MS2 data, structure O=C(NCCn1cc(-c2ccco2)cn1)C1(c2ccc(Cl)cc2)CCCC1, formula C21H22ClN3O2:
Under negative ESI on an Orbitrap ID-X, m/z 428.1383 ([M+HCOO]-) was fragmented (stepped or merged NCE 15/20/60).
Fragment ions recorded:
over 30%: 44.9977, 133.0401 [C7H5N2O-], 382.1327 [C21H21ClN3O2-]. 5 to 30%: 177.0469 [C11H10Cl-]. up to 5%: 141.0702, 382.0762.
